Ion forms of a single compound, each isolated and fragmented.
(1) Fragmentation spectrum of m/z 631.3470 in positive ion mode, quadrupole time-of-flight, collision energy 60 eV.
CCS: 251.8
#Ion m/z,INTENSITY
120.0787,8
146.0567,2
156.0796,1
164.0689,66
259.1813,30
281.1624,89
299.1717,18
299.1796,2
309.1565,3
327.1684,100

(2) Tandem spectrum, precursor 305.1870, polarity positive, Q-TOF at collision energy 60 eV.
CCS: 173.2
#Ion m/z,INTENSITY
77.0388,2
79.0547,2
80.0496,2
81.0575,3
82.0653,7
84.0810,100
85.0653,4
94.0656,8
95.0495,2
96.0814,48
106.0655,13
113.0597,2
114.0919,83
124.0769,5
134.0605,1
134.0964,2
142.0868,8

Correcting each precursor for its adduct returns 304.1789 from 631.3470 as [2M+Na]+, 304.1797 from 305.1870 as [M+H]+.
Molecular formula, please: C17H24N2O3
Assign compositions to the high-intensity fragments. from the [M+H]+ precursor, 142.0868 C7H12NO2+; 114.0919 C6H12NO+; 106.0655 C7H8N+; 96.0814 C6H10N+; 84.0810 C5H10N+
Give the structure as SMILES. CC(C)N(C(=O)CN1CCCC1(C)C(=O)O)c1ccccc1
